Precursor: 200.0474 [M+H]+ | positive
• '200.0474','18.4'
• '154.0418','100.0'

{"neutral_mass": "199.0400", "candidate_formulas": "C9H10ClNO2 (+0.6 ppm), C8H10NO3P (+1.5 ppm), C7H6FN3O3 (+4.0 ppm), C5H11FNO4P (-4.3 ppm), C4H11Cl2N5 (+4.9 ppm)", "formula": "C9H10ClNO2", "fragments": "154.0418 C8H9ClN+", "rdbe": "5", "smiles": "NC(Cc1ccccc1Cl)C(=O)O", "instrument": "Orbitrap ID-X", "collision_energy": "NCE 15"}
